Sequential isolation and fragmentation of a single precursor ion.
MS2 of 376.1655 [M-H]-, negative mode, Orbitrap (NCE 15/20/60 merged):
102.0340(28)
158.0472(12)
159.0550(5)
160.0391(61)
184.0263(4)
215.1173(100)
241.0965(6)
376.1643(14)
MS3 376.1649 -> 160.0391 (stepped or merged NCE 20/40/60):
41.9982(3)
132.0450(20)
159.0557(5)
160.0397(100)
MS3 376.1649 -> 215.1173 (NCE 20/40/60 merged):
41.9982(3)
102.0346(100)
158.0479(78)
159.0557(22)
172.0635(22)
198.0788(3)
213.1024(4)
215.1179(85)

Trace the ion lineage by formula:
C22H22N3O3- -(C9H7NO2)-> C13H15N2O-
Question: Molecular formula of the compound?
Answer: C22H23N3O3
Question: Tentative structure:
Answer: CC(C)Cn1nc(CC(=O)NCC(=O)c2ccccc2)c2ccccc2c1=O
Question: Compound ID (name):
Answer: EiM08-38448
